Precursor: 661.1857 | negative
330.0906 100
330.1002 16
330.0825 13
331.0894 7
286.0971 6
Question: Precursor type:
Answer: [2M-H]-
Question: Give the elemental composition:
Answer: C16H14FN3O4
Question: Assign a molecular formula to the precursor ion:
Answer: C32H27F2N6O8-
Question: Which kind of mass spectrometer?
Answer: Bruker timsTOF Pro 2
Question: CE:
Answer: 20 eV
Question: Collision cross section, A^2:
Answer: 236.0
